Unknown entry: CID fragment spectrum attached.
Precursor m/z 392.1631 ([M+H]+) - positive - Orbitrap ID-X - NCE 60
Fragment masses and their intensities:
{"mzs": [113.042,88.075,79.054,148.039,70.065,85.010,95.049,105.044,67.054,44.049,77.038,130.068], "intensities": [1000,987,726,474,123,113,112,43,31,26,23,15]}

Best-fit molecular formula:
C19H25N3O4S
Assigned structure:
O=C(Cn1c(=O)oc2ccccc21)NCC1(N2CCOCC2)CCSCC1
